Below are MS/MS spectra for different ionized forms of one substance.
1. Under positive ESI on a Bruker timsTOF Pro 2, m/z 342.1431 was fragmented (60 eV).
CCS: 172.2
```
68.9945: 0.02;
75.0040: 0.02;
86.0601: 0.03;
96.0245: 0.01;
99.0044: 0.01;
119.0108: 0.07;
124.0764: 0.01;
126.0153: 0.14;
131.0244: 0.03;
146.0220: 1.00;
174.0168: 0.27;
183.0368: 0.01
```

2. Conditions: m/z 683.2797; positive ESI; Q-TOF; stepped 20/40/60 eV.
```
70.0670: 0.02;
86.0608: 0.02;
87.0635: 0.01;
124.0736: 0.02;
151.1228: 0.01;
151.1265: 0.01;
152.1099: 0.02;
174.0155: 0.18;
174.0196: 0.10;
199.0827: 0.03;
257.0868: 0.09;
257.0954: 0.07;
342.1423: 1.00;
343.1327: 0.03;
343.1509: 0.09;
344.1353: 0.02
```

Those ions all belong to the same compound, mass 341.1358 from 342.1431 as [M+H]+; 341.1362 from 683.2797 as [2M+H]+.
FORMULA: C16H18F3N3O2
FRAGMENTS: from the [M+H]+ precursor, 174.0168 C7H3F3NO+; 146.0220 C6H3F3N+; 131.0244 C7H3N2O+; 126.0153 C6H2F2N+
SMILES: O=C(c1cnccc1C(F)(F)F)N1CCC(N2CCCC2=O)CC1
